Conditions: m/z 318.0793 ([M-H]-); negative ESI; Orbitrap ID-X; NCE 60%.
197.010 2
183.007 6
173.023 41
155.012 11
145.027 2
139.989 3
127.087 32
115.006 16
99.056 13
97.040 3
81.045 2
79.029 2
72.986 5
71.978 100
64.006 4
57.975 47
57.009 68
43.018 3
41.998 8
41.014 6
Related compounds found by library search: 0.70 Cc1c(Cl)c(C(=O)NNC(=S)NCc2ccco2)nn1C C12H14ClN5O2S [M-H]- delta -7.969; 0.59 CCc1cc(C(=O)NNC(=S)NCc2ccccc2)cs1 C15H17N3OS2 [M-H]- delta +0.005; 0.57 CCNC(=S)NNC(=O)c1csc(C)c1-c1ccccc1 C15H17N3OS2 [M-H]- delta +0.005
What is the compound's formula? C11H18ClN5O2S
Annotate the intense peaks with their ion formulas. 155.012 C5H4ClN4-; 115.006 C4H4ClN2-; 72.986 CHN2S-; 71.978 CN2S-; 57.975 CNS-; 57.009 CHN2O-; 41.998 CNO-; 41.014 CHN2-
If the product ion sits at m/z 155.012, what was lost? C6H13NO2S
Can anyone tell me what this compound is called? 2-[(4-chloro-1-methyl-1H-pyrazol-3-yl)carbonyl]-N-(3-ethoxypropyl)hydrazinecarbothioamide
Structure, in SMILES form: CCOCCCNC(=S)NNC(=O)c1nn(C)cc1Cl
